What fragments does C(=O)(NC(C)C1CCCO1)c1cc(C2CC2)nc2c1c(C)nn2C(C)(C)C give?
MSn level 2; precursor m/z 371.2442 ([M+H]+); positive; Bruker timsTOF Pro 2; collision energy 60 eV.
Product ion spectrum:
**HIGH, over 30%** 172.0878,173.0953,217.1089
**MID, 5 to 30%** 104.0502,118.0656,131.0630,144.0773,146.0735,146.0978,157.0638,200.0823
